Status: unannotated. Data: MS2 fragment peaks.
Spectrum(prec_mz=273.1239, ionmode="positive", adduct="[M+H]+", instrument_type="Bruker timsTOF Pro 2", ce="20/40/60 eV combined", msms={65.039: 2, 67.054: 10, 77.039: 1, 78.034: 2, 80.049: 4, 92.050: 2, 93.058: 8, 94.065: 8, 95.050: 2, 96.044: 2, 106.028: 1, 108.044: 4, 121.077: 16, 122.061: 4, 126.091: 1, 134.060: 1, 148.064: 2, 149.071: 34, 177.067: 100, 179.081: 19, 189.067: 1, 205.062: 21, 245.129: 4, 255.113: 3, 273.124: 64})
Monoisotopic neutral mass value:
272.1161
What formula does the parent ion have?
C15H17N2O3+
Major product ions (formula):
205.062 C10H9N2O3+; 179.081 C9H11N2O2+; 177.067 C9H9N2O2+; 149.071 C8H9N2O+; 121.077 C7H9N2+; 94.065 C6H8N+; 93.058 C6H7N+; 67.054 C5H7+
Ion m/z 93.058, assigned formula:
C6H7N+
The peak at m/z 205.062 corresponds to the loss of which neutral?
C5H8
Which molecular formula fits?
C15H16N2O3
Unsaturation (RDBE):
9
Anyone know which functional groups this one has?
amide; lactam; benzene ring
Putative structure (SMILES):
CN1C(=O)COc2cc(NC(=O)C3CC=CC3)ccc21
Identified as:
N-(4-methyl-3-oxo-3,4-dihydro-2H-1,4-benzoxazin-7-yl)cyclopent-3-ene-1-carboxamide
